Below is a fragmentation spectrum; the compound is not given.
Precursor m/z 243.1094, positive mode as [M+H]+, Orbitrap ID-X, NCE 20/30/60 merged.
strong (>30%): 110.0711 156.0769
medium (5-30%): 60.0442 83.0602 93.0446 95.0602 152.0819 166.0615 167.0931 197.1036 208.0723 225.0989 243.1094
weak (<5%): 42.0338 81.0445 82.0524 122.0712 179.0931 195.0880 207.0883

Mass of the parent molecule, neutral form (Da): 242.1015
What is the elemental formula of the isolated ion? C9H15N4O4+
Interpreted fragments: 225.0989 C9H13N4O3+, 156.0769 C6H10N3O2+, 110.0711 C5H8N3+, 83.0602 C4H7N2+, 60.0442 C2H6NO+
Which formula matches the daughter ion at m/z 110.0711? C5H8N3+
Annotated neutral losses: H2O (water) to 225.0989; C3H5NO2 (a serine residue) to 156.0769
What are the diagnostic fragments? 110.0711 = histidine immonium
Neutral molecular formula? C9H14N4O4
double_bond_equivalents: 5
What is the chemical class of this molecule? Organic acids and derivatives > Carboxylic acids and derivatives > Amino acids, peptides, and analogues
What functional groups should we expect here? carboxylic acid, amide, alcohol, primary amine, imidazole
2D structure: NC(CO)C(=O)NC(Cc1cnc[nH]1)C(=O)O
Which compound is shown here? Ser-His
